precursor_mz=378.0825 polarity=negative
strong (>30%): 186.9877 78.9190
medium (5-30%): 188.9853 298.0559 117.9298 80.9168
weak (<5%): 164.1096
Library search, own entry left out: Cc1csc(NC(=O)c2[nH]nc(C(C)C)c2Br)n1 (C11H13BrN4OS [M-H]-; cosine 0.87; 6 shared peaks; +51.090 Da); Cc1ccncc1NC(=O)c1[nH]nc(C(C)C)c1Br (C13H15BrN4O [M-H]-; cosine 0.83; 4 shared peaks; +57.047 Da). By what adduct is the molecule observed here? [M-H]-. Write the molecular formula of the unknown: C17H22BrN3O2. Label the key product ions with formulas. 298.0559 C12H17BrN3O-; 186.9877 C6H8BrN2-; 164.1096 C10H14NO-; 78.9190 Br-. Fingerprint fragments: 78.9190 = bromide. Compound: 4-bromo-N-cyclopentyl-N-[(furan-2-yl)methyl]-3-(propan-2-yl)-1H-pyrazole-5-carboxamide. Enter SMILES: CC(C)c1n[nH]c(C(=O)N(Cc2ccco2)C2CCCC2)c1Br. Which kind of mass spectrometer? Bruker timsTOF Pro 2. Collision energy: 40 eV. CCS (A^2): 184.6.
